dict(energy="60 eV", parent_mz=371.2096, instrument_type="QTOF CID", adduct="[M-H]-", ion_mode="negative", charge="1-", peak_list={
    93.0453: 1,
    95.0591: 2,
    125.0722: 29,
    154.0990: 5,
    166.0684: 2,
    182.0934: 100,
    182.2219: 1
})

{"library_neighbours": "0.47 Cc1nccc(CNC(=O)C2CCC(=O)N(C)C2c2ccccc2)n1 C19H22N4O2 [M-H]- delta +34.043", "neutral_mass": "372.2161", "candidate_formulas": "C20H28N4O3 (+2.0 ppm), C25H28N2O (-8.8 ppm), C20H33FO3S (+9.2 ppm); 49 CHNOPSFCl formulas within 10 ppm", "formula": "C20H28N4O3", "fragments": "182.0934 C8H12N3O2-; 154.0990 C7H12N3O-; 125.0722 C6H9N2O-", "groups": "imide; urea; benzene ring; pyrrolidine", "smiles": "Cc1cc(C)cc(CC(C)NC(=O)N2CCC(CN3C(=O)CNC3=O)C2)c1"}
